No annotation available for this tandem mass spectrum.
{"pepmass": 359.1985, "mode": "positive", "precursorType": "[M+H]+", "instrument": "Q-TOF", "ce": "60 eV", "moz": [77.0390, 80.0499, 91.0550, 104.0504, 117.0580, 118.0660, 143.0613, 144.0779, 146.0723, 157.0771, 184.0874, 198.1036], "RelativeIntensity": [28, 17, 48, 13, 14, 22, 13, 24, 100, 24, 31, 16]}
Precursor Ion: C21H23N6+
Fragments: 184.0874 C11H10N3+; 157.0771 C10H9N2+; 146.0723 C8H8N3+; 91.0550 C7H7+; 77.0390 C6H5+
Formula: C21H22N6
Smiles: CCc1c(NCc2nncn2-c2ccccc2)cnn1-c1ccccc1C
